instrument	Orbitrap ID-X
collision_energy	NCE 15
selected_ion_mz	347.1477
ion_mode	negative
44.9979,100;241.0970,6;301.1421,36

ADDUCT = [M+HCOO]-
NEUTRAL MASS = 302.1491
CANDIDATE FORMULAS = C14H18N6O2 (+1.2 ppm), C10H23FN2O7 (+1.9 ppm), C11H22ClF3N4 (+3.3 ppm), C13H22F4O3 (-3.3 ppm), C19H20F2O (+4.2 ppm); 14 CHNOPSFCl formulas within 5 ppm
FORMULA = C14H18N6O2
PRECURSOR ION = C15H19N6O4-
FRAGMENTS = 301.1421 C14H17N6O2-
RDBE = 9
SMILES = CCn1nccc1CN(CCO)c1ncnc2onc(C)c12
